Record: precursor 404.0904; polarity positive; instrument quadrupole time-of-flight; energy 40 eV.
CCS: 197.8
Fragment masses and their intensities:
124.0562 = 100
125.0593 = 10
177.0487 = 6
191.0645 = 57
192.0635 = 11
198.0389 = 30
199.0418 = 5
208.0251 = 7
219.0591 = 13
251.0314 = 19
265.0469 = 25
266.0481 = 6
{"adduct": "[M+H]+", "neutral_mass": "403.0824", "precursor_ion": "C19H19FN3O2S2+", "formula": "C19H18FN3O2S2", "rdbe": "12", "smiles": "O=C(CSCc1nc2sc3c(c2c(=O)[nH]1)CCCC3)Nc1ccc(F)cc1"}
